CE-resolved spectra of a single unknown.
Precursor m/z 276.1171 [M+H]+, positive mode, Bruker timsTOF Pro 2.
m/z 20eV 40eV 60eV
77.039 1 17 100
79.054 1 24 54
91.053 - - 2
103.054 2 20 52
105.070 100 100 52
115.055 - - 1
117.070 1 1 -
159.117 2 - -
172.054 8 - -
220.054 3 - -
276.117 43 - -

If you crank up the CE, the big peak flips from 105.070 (C8H9+) to 77.039 (C6H5+).
Determine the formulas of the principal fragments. 105.070 C8H9+, 103.054 C8H7+, 79.054 C6H7+, 77.039 C6H5+. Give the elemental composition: C14H17N3OS. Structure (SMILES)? C=C(C)CSc1n[nH]c(=O)n1CCc1ccccc1.
